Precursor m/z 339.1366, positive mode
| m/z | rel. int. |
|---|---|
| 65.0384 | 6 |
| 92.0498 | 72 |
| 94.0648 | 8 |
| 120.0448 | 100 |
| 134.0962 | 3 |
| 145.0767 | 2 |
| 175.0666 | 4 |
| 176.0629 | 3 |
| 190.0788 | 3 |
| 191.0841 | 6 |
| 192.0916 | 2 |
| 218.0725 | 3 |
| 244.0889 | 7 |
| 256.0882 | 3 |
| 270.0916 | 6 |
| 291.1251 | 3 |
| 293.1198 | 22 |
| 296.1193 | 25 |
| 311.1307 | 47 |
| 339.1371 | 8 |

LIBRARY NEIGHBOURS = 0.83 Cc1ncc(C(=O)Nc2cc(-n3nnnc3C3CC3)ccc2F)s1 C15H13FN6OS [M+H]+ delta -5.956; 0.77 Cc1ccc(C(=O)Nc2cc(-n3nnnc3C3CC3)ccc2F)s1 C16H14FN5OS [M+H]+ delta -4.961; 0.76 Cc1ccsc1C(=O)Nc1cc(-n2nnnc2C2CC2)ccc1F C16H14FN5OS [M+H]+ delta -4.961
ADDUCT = [M+H]+
NEUTRAL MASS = 338.1291
CANDIDATE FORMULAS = C17H15FN6O (+0.6 ppm), C11H20ClF5N4 (-1.0 ppm), C16H22N2O4S (-2.1 ppm), C16H19FN2O5 (+4.5 ppm); 68 CHNOPSFCl formulas within 10 ppm
FORMULA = C17H15FN6O
FRAGMENTS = 120.0448 C7H6NO+, 94.0648 C6H8N+, 92.0498 C6H6N+
NAME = N-[5-(5-cyclopropyl-1H-1,2,3,4-tetrazol-1-yl)-2-fluorophenyl]-6-methylpyridine-3-carboxamide
SMILES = Cc1ccc(C(=O)Nc2cc(-n3nnnc3C3CC3)ccc2F)cn1
INSTRUMENT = Bruker timsTOF Pro 2
COLLISION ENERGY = 20/40/60 eV combined
CCS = 178.6
